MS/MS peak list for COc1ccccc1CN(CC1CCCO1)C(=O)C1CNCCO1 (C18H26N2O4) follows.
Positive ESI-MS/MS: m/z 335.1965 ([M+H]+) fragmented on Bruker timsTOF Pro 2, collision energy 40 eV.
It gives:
strong (>30%): 121.065 91.055
medium (5-30%): 93.071
Ion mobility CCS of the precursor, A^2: 181.1
